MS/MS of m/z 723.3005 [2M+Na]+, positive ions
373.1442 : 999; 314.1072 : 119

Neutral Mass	350.1554
Formula	C17H20F2N4O2
Fragments	373.1442 C17H20F2N4NaO2+
Instrument	Bruker timsTOF Pro 2
Collision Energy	20/40/60 eV combined
Ccs	239.0
